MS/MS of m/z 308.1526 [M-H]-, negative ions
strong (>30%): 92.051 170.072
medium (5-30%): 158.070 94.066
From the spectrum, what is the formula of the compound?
C17H19N5O
What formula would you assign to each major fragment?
170.072 C10H8N3-, 158.070 C9H8N3-, 94.066 C6H8N-, 92.051 C6H6N-
Structure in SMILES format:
N#CC1(C(=O)NCCc2nc(-c3ccccc3)n[nH]2)CCCC1
MS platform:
Bruker timsTOF Pro 2
Collision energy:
60 eV
Collision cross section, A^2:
178.1
